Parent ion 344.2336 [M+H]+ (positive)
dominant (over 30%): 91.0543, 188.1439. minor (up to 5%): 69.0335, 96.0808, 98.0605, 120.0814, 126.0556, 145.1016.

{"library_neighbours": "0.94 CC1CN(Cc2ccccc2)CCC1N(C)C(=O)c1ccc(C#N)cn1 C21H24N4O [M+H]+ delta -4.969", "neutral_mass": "343.2260", "formula": "C20H29N3O2", "groups": "amide, tertiary amine, benzene ring, piperidine", "smiles": "CC1CC(N(C)C(=O)CNC(=O)C2CC2)CCN1Cc1ccccc1", "instrument": "Bruker timsTOF Pro 2", "collision_energy": "40 eV", "ccs": "178.5"}
